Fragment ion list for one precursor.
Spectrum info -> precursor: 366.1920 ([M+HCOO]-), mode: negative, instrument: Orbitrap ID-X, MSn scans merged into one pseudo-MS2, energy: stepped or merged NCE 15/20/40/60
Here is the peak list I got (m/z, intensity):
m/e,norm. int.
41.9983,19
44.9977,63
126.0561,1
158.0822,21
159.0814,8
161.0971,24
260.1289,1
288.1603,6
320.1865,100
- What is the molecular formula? C18H27NO4
- What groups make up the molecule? amide, alcohol, methoxy, benzene ring
- Deduced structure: COCCC(C)(O)CNC(=O)C1(c2ccccc2)CCOCC1
